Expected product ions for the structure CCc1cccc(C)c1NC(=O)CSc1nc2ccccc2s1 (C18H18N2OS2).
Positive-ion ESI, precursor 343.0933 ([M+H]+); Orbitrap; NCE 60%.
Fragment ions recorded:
207.9887:5 179.9935:100 148.0214:2 136.0215:32 120.0806:3 104.0493:3 44.9793:6
